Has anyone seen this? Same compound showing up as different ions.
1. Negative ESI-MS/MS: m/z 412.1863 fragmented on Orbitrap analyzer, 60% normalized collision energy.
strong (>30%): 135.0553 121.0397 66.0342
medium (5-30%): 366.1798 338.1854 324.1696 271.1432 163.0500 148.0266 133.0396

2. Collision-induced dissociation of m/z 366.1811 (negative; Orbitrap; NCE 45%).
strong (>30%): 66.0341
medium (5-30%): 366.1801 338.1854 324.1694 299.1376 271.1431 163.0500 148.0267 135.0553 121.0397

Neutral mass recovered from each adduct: 367.1881 from 412.1863 as [M+HCOO]-; 367.1884 from 366.1811 as [M-H]-.
1. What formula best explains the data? C21H25N3O3
2. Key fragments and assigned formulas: from the [M+HCOO]- precursor, 271.1432 C16H19N2O2-, 163.0500 C8H7N2O2-, 135.0553 C7H7N2O-, 121.0397 C6H5N2O-, 66.0342 C4H4N-
3. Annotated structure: O=C(CC1(Cn2cccc2)CCCCC1)Nc1ccc2c(c1)OCC(=O)N2
